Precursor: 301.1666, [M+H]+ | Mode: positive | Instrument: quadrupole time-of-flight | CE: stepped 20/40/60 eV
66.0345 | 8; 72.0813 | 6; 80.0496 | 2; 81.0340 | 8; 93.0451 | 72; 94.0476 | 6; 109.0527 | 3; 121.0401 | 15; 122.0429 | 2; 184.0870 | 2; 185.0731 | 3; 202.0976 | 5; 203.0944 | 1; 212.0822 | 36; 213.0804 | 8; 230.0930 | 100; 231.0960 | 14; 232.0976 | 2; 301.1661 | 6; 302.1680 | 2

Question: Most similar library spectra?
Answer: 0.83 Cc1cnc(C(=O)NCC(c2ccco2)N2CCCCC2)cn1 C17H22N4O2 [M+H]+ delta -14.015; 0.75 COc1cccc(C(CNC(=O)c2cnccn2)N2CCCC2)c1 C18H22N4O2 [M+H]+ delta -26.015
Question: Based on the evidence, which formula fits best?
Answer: C16H20N4O2
Question: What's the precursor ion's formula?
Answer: C16H21N4O2+
Question: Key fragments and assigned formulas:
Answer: 230.0930 C12H12N3O2+, 212.0822 C12H10N3O+, 121.0401 C6H5N2O+, 93.0451 C5H5N2+, 81.0340 C5H5O+
Question: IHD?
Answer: 9
Question: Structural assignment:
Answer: Cc1cnc(C(=O)NCC(c2ccco2)N2CCCC2)cn1
